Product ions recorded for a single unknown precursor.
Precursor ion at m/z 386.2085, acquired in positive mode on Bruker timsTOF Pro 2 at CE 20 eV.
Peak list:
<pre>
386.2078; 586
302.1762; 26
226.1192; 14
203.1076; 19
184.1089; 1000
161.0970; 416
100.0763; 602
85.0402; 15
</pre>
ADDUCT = [M+H]+
FORMULA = C21H27N3O4
SMILES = COc1ccc2c(c1)CCCC2CC(=O)N1CC(OC)CC1c1nnc(C)o1
